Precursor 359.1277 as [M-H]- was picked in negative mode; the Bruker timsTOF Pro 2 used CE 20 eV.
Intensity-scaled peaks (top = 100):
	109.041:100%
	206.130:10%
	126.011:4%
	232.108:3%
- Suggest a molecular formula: C18H21ClN4O2
- Can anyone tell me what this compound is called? N-(4-chlorophenyl)-2-{[1-(5-cyclopropyl-1,2,4-oxadiazol-3-yl)cyclopentyl]amino}acetamide
- SMILES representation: o1nc(C2(NCC(=O)Nc3ccc(Cl)cc3)CCCC2)nc1C1CC1
